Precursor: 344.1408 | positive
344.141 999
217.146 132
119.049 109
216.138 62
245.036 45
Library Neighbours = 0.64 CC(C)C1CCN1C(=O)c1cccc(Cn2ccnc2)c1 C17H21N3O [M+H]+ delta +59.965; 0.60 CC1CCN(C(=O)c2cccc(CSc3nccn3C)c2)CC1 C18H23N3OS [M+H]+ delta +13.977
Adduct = [M+H]+
Neutral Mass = 343.1339
Candidate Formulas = C12H26ClN3O4S (+0.8 ppm), C20H22ClNO2 (-1.1 ppm), C11H26N3O5PS (+1.3 ppm), C12H24Cl2FN5O (-2.0 ppm), C15H19F2N3O4 (-2.4 ppm); 29 CHNOPSFCl formulas within 5 ppm
Formula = C20H22ClNO2
Fragments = 245.036 C14H10ClO2+, 217.146 C14H19NO+, 216.138 C14H18NO+, 119.049 C8H7O+
Rdbe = 10
Smiles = c1cc(COc2ccccc2Cl)cc(C(=O)N2CCCCC2C)c1
Instrument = Orbitrap ID-X
Collision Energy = NCE 20
